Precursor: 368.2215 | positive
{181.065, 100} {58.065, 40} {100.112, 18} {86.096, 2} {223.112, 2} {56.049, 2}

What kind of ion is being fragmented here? [M]+
Deduce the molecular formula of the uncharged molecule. C23H30NO3+
Any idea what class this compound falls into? Benzopyrans / 1-benzopyrans
Present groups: ester, quaternary ammonium, benzene ring
Putative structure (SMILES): CC(C)[N+](C)(CCOC(=O)C1c2ccccc2Oc2ccccc21)C(C)C
Name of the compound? propantheline
Instrument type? Orbitrap ID-X
Collision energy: 60% (normalized)
